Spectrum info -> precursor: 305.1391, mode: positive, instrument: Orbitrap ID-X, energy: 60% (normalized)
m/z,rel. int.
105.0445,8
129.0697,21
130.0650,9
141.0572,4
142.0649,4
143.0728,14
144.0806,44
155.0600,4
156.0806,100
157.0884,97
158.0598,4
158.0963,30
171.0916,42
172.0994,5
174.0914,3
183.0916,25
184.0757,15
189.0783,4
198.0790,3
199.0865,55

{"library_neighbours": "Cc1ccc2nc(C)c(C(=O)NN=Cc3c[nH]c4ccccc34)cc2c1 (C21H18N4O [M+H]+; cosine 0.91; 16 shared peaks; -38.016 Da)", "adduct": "[M+H]+", "candidate_formulas": "C18H24S2 (-0.4 ppm), C18H16N4O (-1.9 ppm), C17H20O5 (+2.5 ppm); 17 CHNOPSFCl formulas within 5 ppm", "formula": "C18H16N4O", "fragments": "199.0865 C12H11N2O+, 171.0916 C11H11N2+, 157.0884 C11H11N+, 156.0806 C11H10N+, 144.0806 C10H10N+", "groups": "amide, benzene ring, pyridine", "name": "2,6-dimethyl-N'-(3-pyridinylmethylene)-3-quinolinecarbohydrazide", "smiles": "Cc1ccc2nc(C)c(C(=O)NN=Cc3cccnc3)cc2c1"}
